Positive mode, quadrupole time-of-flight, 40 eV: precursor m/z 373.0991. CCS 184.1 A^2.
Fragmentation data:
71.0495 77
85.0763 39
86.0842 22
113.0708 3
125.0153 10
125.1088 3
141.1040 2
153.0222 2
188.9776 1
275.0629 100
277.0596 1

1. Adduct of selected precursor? [M+H]+
2. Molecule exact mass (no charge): 372.0911
3. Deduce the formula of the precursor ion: C16H22ClN2O4S+
4. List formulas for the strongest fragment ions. 275.0629 C11H16ClN2O2S+; 125.0153 C7H6Cl+; 86.0842 C4H10N2+; 85.0763 C4H9N2+; 71.0495 C4H7O+
5. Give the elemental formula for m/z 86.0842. C4H10N2+
6. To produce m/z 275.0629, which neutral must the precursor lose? C5H6O2
7. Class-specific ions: 125.0153 = chlorobenzyl
8. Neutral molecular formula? C16H21ClN2O4S
9. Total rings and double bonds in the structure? 7
10. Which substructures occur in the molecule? amide; sulfonamide; benzene ring; piperazine; aryl chloride
11. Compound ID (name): 1-(5-chloro-2-methylbenzenesulfonyl)-4-(oxolane-2-carbonyl)piperazine
12. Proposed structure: N1(C(=O)C2CCCO2)CCN(S(=O)(=O)c2cc(Cl)ccc2C)CC1
